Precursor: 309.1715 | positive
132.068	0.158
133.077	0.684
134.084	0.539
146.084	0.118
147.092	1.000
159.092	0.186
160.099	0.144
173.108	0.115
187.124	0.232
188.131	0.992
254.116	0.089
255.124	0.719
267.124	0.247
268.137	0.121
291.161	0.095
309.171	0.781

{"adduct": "[M+H]+", "candidate_formulas": "C15H29FOS2 (-0.5 ppm), C18H20N4O (+1.7 ppm), C15H24N4OS (-9.3 ppm); 24 CHNOPSFCl formulas within 10 ppm", "formula": "C18H20N4O", "smiles": "Cc1nccc(C(=O)N2CCN(CC3CC3)c3ccccc32)n1", "instrument": "Bruker timsTOF Pro 2", "collision_energy": "stepped 20/40/60 eV", "ccs": "175.0"}
